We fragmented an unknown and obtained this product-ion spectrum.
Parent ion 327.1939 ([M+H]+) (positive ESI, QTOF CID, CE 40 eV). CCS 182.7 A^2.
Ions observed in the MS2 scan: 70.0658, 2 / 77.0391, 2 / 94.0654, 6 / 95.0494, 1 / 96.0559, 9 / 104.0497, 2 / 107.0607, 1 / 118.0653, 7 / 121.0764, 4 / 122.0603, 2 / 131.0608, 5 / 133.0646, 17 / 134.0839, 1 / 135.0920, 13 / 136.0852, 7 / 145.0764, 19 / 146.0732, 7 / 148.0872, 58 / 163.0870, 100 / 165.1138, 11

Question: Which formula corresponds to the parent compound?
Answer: C17H22N6O
Question: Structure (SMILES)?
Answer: Cc1ncc(C(=O)N2CCCC2c2ccc(N)nn2)c(C(C)C)n1
